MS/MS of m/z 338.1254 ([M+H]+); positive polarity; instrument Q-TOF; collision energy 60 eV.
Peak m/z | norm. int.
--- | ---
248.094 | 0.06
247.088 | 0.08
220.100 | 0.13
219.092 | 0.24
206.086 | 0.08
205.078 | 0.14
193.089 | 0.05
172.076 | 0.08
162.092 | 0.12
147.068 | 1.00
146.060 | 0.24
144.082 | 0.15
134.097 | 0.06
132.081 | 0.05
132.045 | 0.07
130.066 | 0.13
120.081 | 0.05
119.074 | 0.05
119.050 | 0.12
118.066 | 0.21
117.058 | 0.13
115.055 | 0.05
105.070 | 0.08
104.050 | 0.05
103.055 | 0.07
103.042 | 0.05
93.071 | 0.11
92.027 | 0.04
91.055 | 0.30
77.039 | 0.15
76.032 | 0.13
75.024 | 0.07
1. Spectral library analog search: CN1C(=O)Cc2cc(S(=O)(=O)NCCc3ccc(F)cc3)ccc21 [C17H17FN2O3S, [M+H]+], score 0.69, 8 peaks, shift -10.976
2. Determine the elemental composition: C17H15N5O3
3. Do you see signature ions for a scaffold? 77.039 = phenyl
4. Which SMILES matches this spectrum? Cc1cccc(N(C)C(=O)c2cn(-c3cccc([N+](=O)[O-])c3)nn2)c1
